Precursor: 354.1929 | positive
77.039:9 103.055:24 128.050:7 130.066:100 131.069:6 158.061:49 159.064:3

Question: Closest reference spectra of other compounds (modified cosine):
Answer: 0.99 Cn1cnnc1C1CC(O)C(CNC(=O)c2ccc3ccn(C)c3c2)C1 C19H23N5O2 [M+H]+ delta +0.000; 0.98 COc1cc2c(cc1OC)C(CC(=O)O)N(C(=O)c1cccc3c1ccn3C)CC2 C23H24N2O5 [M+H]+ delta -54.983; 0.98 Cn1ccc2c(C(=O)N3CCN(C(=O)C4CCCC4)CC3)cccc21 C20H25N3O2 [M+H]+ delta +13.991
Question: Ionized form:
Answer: [M+H]+
Question: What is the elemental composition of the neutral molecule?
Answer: C19H23N5O2
Question: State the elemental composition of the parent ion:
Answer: C19H24N5O2+
Question: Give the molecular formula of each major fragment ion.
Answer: 158.061 C10H8NO+; 130.066 C9H8N+; 77.039 C6H5+
Question: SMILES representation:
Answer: Cc1nnc(C2CC(O)C(CNC(=O)c3ccc4ccn(C)c4c3)C2)[nH]1
Question: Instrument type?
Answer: Bruker timsTOF Pro 2
Question: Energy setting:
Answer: 60 eV
Question: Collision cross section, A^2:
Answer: 190.6
